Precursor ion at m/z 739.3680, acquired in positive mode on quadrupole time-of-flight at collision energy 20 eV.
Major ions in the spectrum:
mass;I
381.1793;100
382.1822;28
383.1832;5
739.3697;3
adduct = [2M+Na]+
neutral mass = 358.1893
formula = C20H26N2O4
fragments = 381.1793 C20H26N2NaO4+
rdbe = 9
